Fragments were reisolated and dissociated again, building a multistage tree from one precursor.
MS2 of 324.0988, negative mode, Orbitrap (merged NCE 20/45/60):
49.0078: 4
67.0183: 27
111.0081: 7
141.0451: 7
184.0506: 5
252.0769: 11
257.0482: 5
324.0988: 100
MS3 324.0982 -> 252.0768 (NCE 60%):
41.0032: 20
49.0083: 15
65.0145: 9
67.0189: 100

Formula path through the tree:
C17H14N3O4- -(C3H4O2)-> C14H10N3O2-
Question: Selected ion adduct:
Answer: [M-H]-
Question: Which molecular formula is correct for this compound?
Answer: C17H15N3O4
Question: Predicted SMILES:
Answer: CCOC(=O)c1cnn(-c2ccccc2)c1NC(=O)c1ccco1
